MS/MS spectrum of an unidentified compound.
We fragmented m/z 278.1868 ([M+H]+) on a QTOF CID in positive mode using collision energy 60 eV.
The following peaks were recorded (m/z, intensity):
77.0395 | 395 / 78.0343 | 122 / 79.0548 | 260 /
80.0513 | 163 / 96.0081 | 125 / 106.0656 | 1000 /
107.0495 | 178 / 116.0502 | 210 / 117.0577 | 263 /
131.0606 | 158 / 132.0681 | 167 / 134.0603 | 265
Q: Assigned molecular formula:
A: C15H23N3O2
Q: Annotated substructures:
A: amide, secondary amine, piperidine, pyrrolidine
Q: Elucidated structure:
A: CC1(C)CCN(C(=O)c2ncoc2C2CCNCC2)C1
